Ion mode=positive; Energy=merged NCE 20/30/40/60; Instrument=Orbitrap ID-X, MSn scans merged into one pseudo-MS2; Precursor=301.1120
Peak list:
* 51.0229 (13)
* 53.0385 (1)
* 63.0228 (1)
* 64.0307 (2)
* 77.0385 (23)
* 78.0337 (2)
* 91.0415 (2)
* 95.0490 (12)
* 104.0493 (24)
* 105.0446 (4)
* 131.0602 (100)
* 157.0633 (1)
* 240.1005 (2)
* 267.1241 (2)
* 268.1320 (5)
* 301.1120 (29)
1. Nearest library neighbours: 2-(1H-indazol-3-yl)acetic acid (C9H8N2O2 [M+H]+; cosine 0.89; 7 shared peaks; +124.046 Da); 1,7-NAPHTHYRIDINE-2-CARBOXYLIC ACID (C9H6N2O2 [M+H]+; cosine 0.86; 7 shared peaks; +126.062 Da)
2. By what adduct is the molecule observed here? [M+H]+
3. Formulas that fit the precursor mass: C9H15F3N4O4 (+0.6 ppm), C15H16N4OS (+0.8 ppm), C11H19ClF2N2O3 (-1.7 ppm), C12H17FN4O2S (-3.0 ppm), C12H14F6N2 (-4.6 ppm); 19 CHNOPSFCl formulas within 5 ppm
4. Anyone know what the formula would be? C15H16N4OS
5. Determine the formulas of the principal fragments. 131.0602 C8H7N2+; 105.0446 C6H5N2+; 77.0385 C6H5+
6. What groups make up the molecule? thioether, benzene ring, imidazole, pyrimidine
7. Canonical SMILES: CCCc1cc(=O)nc(SCc2nc3ccccc3[nH]2)[nH]1
